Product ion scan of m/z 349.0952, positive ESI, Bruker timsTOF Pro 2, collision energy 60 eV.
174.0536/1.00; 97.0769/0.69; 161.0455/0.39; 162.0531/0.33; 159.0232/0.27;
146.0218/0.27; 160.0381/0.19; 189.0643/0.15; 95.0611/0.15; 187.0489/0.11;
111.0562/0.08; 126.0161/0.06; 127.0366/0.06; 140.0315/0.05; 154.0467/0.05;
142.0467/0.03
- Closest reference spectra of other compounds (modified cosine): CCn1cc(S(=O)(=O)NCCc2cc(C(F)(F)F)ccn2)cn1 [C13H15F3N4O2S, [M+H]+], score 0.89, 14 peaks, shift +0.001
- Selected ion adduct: [M+H]+
- Exact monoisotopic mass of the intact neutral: 348.0868
- Which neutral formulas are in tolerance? C11H9F5N8 (+2.6 ppm), C9H21ClN4O6S (+2.6 ppm), C14H18ClFN2O5 (-2.6 ppm), C13H15F3N4O2S (+3.3 ppm), C15H13F5N2O2 (-5.2 ppm); 109 CHNOPSFCl formulas within 10 ppm
- Formula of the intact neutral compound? C13H15F3N4O2S
- Assign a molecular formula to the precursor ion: C13H16F3N4O2S+
- Identify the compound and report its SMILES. Cc1c(S(=O)(=O)NCCc2ccc(C(F)(F)F)cn2)cnn1C
